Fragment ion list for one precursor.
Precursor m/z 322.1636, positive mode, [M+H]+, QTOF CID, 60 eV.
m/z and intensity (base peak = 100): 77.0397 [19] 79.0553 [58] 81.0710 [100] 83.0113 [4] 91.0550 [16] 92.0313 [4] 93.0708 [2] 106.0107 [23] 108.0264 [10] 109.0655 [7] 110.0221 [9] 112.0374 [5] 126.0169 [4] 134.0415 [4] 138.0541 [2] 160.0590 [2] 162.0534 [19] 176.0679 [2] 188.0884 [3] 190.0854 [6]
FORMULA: C15H22F3NO3
SMILES: O=C(O)C1CCC(C(=O)N(CC2CCC2)CC(F)(F)F)CC1
